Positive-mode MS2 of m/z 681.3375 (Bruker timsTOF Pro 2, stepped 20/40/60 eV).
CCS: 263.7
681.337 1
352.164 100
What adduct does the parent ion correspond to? [2M+Na]+
Neutral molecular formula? C18H23N3O3
Main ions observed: 352.164 C18H23N3NaO3+
